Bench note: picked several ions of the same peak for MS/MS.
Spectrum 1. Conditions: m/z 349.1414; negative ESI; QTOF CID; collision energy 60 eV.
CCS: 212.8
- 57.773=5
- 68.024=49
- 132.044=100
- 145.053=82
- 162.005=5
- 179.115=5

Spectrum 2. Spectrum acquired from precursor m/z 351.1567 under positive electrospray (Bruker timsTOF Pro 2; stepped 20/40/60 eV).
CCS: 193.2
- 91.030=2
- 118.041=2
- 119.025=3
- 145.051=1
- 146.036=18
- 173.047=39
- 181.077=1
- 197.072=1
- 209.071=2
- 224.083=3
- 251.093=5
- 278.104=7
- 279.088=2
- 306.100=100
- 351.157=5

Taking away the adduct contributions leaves 350.1487 from 349.1414 as [M-H]-, 350.1494 from 351.1567 as [M+H]+.
{"formula": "C18H18N6O2", "fragments": "from the [M+H]+ precursor, 306.100 C16H12N5O2+, 278.104 C15H12N5O+, 173.047 C8H5N4O+", "smiles": "CCNC(=O)c1ccc(C)c(NC(=O)c2ccc(-n3cncn3)nc2)c1", "name": "N-[5-(ethylcarbamoyl)-2-methylphenyl]-6-(1H-1,2,4-triazol-1-yl)pyridine-3-carboxamide"}
